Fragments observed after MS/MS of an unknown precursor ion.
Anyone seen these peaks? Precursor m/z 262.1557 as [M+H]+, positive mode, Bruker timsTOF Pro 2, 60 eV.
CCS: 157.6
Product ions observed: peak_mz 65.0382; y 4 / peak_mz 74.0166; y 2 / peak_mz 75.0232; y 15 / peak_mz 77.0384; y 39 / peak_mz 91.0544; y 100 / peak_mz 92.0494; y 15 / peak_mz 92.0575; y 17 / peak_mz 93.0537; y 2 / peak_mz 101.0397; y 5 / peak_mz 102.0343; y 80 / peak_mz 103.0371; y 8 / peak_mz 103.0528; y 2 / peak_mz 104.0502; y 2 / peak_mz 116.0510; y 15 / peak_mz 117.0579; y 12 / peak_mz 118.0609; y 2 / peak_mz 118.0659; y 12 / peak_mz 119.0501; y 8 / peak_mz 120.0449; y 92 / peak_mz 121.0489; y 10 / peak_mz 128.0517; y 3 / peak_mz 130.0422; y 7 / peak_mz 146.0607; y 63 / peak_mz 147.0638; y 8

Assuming [M+H]+, what neutral mass results? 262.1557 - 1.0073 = 261.1484 Da.
Q: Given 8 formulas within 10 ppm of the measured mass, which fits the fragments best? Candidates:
C14H19N3O2 +2.7 ppm, 96%
C9H20ClN7 +5.9 ppm, 33%
C7H16FN9O +8.6 ppm, 60%
With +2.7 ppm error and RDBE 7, C14H19N3O2 fits the fragments better than the alternatives.
Main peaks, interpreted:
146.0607 C9H8NO+, loss of C5H12N2O
120.0449 C7H6NO+, loss of C7H14N2O
102.0343 C7H4N+, loss of C7H16N2O2
91.0544 C7H7+, loss of C7H13N3O2
77.0384 C6H5+, loss of C8H15N3O2; phenyl
Fragments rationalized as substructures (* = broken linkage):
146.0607 *CCOc1ccccc1C#N
120.0449 *Oc1ccccc1C#N
102.0343 *c1ccccc1C#N
77.0384 *c1ccccc1*
With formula C14H19N3O2, the structure that explains the spectrum is CC(C)N(CCOc1ccccc1C#N)CC(N)=O.
